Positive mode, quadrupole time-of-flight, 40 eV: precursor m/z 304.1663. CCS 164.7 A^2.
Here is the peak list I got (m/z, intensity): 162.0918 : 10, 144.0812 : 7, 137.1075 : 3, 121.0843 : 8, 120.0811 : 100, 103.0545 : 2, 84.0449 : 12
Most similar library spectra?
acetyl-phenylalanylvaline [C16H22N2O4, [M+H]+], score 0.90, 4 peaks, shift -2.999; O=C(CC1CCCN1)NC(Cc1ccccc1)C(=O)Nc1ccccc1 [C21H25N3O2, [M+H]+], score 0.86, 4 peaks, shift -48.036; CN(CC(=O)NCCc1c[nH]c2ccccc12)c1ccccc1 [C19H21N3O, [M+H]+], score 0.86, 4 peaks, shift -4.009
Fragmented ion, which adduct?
[M+H]+
Formula:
C16H21N3O3
Identify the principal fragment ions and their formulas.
162.0918 C10H12NO+, 120.0811 C8H10N+, 84.0449 C4H6NO+
Detected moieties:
amide, lactam, benzene ring
Suggested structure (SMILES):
CC(=O)Nc1ccc(CCNC(=O)CC2CCC(=O)N2)cc1
